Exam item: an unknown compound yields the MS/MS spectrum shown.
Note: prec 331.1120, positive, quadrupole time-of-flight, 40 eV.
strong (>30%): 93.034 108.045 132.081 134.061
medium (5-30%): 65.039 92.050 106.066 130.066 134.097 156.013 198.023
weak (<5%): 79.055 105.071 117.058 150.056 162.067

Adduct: [M+H]+
Formula: C17H18N2O3S
Smiles: CC(=O)Nc1ccc(S(=O)(=O)N2CCCc3ccccc32)cc1
